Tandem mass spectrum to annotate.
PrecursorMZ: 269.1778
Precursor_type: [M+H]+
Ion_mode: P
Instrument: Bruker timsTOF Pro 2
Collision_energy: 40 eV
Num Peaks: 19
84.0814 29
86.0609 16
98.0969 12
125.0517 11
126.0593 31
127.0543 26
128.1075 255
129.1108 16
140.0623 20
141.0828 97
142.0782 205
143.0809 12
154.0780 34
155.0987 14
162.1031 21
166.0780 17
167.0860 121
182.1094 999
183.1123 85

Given [M+H]+, one obtains M = 269.1778 - 1.0073 = 268.1705 Da.
Accurate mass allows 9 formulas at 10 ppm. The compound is C13H21FN4O (+2.2 ppm, 5 rings plus double bonds).
Fragment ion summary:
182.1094 C9H13FN3+, loss of morpholine (C4H9NO)
154.0780 C7H9FN3+, loss of C6H13NO
142.0782 C6H9FN3+, loss of C7H13NO
128.1075 C7H14NO+, loss of C6H8FN3
126.0593 C6H7FN2+, loss of C7H15N2O
The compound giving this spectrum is 6-ethyl-5-fluoro-N-[1-(morpholin-4-yl)propan-2-yl]pyrimidin-4-amine, C13H21FN4O, SMILES CCc1ncnc(NC(C)CN2CCOCC2)c1F.
